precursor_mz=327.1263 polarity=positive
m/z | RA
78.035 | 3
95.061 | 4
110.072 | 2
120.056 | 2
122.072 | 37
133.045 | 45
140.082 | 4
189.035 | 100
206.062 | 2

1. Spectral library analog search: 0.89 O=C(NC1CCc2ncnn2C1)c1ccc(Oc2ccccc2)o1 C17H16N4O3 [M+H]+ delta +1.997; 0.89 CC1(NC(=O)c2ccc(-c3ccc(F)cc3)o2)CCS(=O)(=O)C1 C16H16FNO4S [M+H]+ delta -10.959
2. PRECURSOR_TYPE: [M+H]+
3. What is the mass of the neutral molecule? 326.1179
4. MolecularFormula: C17H15FN4O2
5. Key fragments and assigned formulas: 189.035 C11H6FO2+; 133.045 C9H6F+; 122.072 C6H8N3+
6. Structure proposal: O=C(NC1CCc2ncnn2C1)c1ccc(-c2ccccc2F)o1
7. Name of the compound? 5-(2-fluorophenyl)-N-{5H,6H,7H,8H-[1,2,4]triazolo[1,5-a]pyridin-6-yl}furan-2-carboxamide
8. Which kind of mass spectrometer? Bruker timsTOF Pro 2
9. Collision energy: 40 eV
10. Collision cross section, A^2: 182.1
